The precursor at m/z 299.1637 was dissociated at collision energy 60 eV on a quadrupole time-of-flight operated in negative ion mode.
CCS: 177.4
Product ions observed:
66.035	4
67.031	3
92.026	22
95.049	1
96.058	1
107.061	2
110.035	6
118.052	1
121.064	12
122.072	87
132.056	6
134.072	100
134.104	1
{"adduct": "[M-H]-", "neutral_mass": "300.1699", "fragments": "134.072 C7H8N3-; 132.056 C7H6N3-; 122.072 C6H8N3-; 110.035 C4H4N3O-; 92.026 C4H2N3-; 66.035 C4H4N-", "formula": "C15H20N6O", "rdbe": "9", "name": "2-cyclopropyl-N-{[(2S,3S)-2-(5-methyl-4H-1,2,4-triazol-3-yl)oxolan-3-yl]methyl}pyrimidin-4-amine", "smiles": "Cc1nnc(C2OCCC2CNc2ccnc(C3CC3)n2)[nH]1"}
